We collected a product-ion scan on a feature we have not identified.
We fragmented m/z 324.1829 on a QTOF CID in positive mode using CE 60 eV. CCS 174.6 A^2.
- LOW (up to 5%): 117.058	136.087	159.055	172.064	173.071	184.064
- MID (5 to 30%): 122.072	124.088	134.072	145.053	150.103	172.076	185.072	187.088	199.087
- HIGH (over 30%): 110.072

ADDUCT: [M+H]+
NEUTRAL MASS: 323.1746
PRECURSOR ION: C18H22N5O+
FRAGMENTS: 199.087 C12H11N2O+; 185.072 C11H9N2O+; 150.103 C8H12N3+; 124.088 C6H10N3+; 110.072 C5H8N3+
FORMULA: C18H21N5O
RDBE: 11
GROUPS: methoxy, benzene ring, pyridine, piperidine
SMILES: n1(C)cnnc1C1CCN(c2ccnc3c(OC)cccc23)CC1
